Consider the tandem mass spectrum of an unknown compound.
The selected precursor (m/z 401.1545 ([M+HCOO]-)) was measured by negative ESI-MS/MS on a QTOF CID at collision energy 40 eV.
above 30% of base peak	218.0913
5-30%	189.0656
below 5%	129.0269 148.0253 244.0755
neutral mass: 356.1572
formula: C15H19F3N6O
rdbe: 8
smiles: Cn1cc(CNC(=O)NCC2CCc3nc(C(F)(F)F)cn3C2)cn1
